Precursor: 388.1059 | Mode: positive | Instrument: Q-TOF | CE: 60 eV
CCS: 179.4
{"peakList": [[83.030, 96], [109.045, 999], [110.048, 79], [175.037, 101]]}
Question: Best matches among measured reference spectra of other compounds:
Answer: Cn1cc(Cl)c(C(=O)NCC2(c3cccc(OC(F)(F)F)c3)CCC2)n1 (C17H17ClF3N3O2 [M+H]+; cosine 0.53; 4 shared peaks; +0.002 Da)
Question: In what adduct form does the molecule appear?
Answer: [M+H]+
Question: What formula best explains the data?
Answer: C15H16F3N5O2S
Question: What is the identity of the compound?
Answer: 2-[(1-cyclopropyl-1H-1,2,3,4-tetrazol-5-yl)sulfanyl]-N-methyl-N-{[2-(trifluoromethoxy)phenyl]methyl}acetamide
Question: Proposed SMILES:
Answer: CN(Cc1ccccc1OC(F)(F)F)C(=O)CSc1nnnn1C1CC1
